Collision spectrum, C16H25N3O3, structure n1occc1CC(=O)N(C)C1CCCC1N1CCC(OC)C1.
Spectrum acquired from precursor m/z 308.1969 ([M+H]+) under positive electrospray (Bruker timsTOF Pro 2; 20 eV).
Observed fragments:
> 30 %:
207.1143, 308.2006
5–30 %:
141.0660, 199.1821
≤ 5 %:
168.1383, 208.1129
